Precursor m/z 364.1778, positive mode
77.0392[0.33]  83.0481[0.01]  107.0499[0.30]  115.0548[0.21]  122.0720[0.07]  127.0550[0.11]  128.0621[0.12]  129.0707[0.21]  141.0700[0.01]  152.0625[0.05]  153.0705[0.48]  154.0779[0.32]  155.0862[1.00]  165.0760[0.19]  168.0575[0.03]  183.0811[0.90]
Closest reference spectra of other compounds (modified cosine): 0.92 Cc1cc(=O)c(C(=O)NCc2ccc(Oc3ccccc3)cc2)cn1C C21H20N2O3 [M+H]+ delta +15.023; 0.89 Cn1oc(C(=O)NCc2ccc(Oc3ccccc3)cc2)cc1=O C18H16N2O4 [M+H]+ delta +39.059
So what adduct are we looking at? [M+H]+
Possible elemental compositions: C16H30Cl2F3N (-0.6 ppm), C20H21N5O2 (+2.7 ppm), C11H28Cl2FN7O (-3.1 ppm), C17H25N5O2S (-6.5 ppm), C13H26N5O5P (+9.3 ppm); 55 CHNOPSFCl formulas within 10 ppm
Which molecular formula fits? C20H21N5O2
Identify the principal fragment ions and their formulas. 183.0811 C13H11O+, 155.0862 C12H11+, 153.0705 C12H9+
Unsaturation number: 13
Which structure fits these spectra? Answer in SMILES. O=C(NCc1ccc(Oc2ccccc2)cc1)NC1CCc2ncnn2C1
MS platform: Bruker timsTOF Pro 2
Collision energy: 60 eV
Collision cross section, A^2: 183.8
